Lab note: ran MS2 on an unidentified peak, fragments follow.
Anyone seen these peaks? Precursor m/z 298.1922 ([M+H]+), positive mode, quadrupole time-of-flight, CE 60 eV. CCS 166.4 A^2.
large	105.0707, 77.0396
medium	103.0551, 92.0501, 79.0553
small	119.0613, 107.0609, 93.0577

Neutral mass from [M+H]+: 298.1922 - 1.0073 = 297.1849 Da.
Taking C18H23N3O from the 14 candidates at 10 ppm (+2.7 ppm error, RDBE 9).
Sub-formulas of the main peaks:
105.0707 C8H9+, loss of C10H15N3O
103.0551 C8H7+, loss of C10H17N3O
92.0501 C6H6N+, loss of C12H18N2O
79.0553 C6H7+, loss of C12H17N3O
77.0396 C6H5+, loss of C12H19N3O; phenyl
Observed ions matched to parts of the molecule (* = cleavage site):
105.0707 *Cc1ccccc1C
103.0551 *Cc1ccccc1C
92.0501 *Cc1ccccn1
79.0553 *c1ccccc1*
Match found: C18H23N3O / Cc1ccccc1CN(CC(=O)N(C)C)Cc1ccccn1
